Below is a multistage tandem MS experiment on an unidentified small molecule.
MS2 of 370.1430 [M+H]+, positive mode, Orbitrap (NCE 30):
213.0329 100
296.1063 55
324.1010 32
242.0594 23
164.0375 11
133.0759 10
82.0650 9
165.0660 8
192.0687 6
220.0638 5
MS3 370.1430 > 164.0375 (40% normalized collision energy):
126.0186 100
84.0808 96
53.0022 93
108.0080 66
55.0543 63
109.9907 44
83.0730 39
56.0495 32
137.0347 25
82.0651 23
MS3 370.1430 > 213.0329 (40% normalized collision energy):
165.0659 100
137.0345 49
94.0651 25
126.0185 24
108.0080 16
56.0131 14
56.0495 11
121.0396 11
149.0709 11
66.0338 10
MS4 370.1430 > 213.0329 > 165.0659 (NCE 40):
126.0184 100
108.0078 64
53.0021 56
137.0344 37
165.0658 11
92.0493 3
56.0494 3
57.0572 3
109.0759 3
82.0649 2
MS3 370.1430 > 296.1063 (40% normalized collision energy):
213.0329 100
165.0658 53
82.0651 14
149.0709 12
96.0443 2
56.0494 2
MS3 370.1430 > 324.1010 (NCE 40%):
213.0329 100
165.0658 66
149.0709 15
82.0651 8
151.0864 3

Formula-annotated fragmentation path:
C16H24N3O5S+ -(C11H14N2O2)-> C5H10NO3S+
C16H24N3O5S+ -(C8H15NO2)-> C8H9N2O3S+ -(OS)-> C8H9N2O2+
C16H24N3O5S+ -(C3H6O2)-> C13H18N3O3S+
C16H24N3O5S+ -(C2H6O)-> C14H18N3O4S+
Formula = C16H23N3O5S
Smiles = CCOC(=O)C1CCN(S(=O)(=O)c2cc3n(c2)CCCNC3=O)CC1
Name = ETHYL 1-({1-OXO-1H,2H,3H,4H,5H-PYRROLO[1,2-A][1,4]DIAZEPIN-8-YL}SULFONYL)PIPERIDINE-4-CARBOXYLATE
